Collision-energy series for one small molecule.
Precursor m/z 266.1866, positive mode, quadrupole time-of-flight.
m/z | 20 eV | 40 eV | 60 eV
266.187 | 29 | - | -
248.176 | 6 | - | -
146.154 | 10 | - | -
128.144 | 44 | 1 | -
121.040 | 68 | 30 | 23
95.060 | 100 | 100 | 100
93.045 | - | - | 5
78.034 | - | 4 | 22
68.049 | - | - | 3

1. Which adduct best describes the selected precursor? [M+H]+
2. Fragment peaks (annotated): 128.144 C8H18N+, 121.040 C6H5N2O+, 95.060 C5H7N2+, 78.034 C5H4N+
3. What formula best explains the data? C14H23N3O2
4. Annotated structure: CCCC(O)(CCC)CNC(=O)Nc1ccncc1
